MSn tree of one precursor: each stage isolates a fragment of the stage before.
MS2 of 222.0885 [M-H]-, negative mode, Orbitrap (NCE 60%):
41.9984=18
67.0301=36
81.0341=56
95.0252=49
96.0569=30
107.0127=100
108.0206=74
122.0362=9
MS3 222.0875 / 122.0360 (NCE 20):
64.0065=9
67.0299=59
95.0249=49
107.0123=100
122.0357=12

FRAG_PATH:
C10H12N3O3-, minus C5H8O2 gives C5H4N3O-
Suggest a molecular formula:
C10H13N3O3
Deduced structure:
Cn1cc(N2CC(C(=O)O)CCC2=O)cn1
